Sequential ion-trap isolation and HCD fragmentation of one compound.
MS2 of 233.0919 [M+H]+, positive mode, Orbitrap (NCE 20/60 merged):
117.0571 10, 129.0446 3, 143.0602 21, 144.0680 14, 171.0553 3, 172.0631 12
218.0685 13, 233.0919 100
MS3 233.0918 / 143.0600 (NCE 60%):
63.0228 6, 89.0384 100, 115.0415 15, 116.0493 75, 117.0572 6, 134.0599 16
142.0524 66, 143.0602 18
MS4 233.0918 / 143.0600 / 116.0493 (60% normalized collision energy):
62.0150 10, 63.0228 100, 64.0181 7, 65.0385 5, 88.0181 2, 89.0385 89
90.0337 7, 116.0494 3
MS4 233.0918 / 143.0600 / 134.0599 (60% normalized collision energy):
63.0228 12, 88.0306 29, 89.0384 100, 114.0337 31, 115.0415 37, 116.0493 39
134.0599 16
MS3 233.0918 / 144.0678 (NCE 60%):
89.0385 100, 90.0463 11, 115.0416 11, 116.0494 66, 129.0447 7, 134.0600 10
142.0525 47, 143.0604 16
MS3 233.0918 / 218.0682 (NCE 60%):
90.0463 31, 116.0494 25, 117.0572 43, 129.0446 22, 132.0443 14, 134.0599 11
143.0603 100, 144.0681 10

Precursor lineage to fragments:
C12H13N2O3+, minus C3H6O3 gives C9H7N2+, minus CHN gives C8H6N+
C12H13N2O3+, minus C3H5O3 gives C9H8N2+
C12H13N2O3+, minus CH3 gives C11H10N2O3+
1. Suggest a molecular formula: C12H12N2O3
2. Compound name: 1-(2-methoxy-5-methylphenyl)-1H-imidazole-4-carboxylic acid
3. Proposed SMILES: COc1ccc(C)cc1-n1cnc(C(=O)O)c1
